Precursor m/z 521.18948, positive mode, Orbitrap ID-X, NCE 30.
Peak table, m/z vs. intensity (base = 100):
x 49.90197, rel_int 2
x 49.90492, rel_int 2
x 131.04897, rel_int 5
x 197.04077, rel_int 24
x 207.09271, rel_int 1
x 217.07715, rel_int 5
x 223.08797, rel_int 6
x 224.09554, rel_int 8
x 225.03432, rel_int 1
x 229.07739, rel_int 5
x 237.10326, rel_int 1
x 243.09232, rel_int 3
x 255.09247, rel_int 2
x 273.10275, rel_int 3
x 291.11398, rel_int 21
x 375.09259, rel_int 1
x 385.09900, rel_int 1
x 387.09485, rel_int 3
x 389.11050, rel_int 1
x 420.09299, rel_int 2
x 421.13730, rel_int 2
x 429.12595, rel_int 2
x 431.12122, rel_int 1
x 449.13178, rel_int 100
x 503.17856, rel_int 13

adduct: [M+H]+
formula: C26H27F3N2O6
neutral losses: H2O (water) to 503.17856
rdbe: 13
smiles: CC(C)(CO)c1cc2cc(NC(=O)C3(c4ccc5c(c4)OC(F)(F)O5)CC3)c(F)cc2n1CC(O)CO
name: Tezacaftor
